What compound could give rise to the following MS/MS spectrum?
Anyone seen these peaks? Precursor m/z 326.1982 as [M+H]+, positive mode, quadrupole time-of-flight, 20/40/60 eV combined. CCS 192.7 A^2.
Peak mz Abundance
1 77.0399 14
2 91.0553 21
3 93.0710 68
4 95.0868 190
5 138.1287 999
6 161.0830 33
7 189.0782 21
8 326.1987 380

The [M+H]+ assignment implies a neutral mass of 326.1982 - 1.0073 = 325.1909 Da.
Accurate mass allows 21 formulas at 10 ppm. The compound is C18H23N5O (+2.0 ppm, 10 rings plus double bonds).
Interpreting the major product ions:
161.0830 C8H9N4+, loss of C10H15NO
138.1287 C9H16N+, loss of C9H8N4O
95.0868 C7H11+, loss of C11H13N5O
93.0710 C7H9+, loss of C11H15N5O
Annotated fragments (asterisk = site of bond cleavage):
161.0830 *Nc1ccc(-n2cncn2)cc1
138.1287 *C(C)NCC1CC=CCC1
95.0868 *CC1CC=CCC1
93.0710 *CC1CC=CCC1
Final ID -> CC(NCC1CC=CCC1)C(=O)Nc1ccc(-n2cncn2)cc1 | C18H23N5O
